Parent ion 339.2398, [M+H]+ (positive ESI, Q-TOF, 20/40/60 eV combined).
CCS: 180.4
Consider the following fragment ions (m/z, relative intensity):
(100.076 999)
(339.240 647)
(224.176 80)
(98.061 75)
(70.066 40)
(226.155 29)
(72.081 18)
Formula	C17H30N4O3
Smiles	O=C(CN1CCN(C(=O)CN2CCOCC2)CC1)N1CCCCC1
